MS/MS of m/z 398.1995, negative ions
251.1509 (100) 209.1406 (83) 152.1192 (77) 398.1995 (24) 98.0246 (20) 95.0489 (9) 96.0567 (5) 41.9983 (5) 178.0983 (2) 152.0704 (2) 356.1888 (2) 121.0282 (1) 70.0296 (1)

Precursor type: [M-H]-
What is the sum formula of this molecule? C21H26FN5O2
Give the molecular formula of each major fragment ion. 251.1509 C12H19N4O2-, 209.1406 C10H17N4O-, 152.1192 C8H14N3-, 98.0246 C4H4NO2-, 95.0489 C4H5N3-
What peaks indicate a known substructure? 41.9983 = cyanate
Propose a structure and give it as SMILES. CC(=O)NC(Cc1c[nH]c2cc(F)ccc12)C(=O)Nc1cc(CC(C)(C)C)[nH]n1
Instrument: Orbitrap ID-X, MSn scans merged into one pseudo-MS2
Collision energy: stepped or merged NCE 20/30/40/60
